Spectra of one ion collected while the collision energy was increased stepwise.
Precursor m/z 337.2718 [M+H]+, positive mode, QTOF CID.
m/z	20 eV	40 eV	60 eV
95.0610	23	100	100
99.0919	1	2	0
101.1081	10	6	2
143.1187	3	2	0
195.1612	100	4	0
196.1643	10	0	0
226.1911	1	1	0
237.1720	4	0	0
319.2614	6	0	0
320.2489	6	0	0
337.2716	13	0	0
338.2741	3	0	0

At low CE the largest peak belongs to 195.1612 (C10H19N4+); by high CE, 95.0610 (C5H7N2+) is largest.
Key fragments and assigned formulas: 195.1612 C10H19N4+, 101.1081 C5H13N2+, 95.0610 C5H7N2+
Empirical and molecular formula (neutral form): C17H32N6O
Give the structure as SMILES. CC(C)CC(CN)NC(=O)N1CCCN(Cc2cnn(C)c2)CC1
